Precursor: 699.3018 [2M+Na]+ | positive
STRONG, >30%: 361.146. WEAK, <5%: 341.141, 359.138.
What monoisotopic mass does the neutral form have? 338.1554. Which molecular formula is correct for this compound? C16H20F2N4O2. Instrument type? Bruker timsTOF Pro 2. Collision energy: stepped 20/40/60 eV. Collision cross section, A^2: 249.1.
